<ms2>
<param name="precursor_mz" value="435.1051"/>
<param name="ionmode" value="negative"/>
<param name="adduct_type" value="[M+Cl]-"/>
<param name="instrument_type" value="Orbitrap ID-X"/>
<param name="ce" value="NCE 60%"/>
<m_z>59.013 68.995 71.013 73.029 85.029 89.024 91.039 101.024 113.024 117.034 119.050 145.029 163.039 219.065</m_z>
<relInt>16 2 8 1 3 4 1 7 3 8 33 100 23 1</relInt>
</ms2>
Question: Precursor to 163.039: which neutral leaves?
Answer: C9H17ClO7
Question: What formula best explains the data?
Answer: C18H24O10
Question: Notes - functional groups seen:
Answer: ester; phenol; alcohol; glycoside; benzene ring
Question: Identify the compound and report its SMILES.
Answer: O=C(C=Cc1ccc(O)cc1)OC(CO)COC1OC(CO)C(O)C(O)C1O
Question: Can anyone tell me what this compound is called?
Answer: Regaloside H
Question: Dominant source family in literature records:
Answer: Liliaceae
